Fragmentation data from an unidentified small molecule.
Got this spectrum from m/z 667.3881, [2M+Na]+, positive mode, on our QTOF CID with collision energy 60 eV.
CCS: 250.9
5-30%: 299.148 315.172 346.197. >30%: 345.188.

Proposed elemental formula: C16H26N4O3
Which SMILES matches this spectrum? CCOC(=O)c1[nH]c(C2CCN(C(=O)CN(C)C)CC2)nc1C
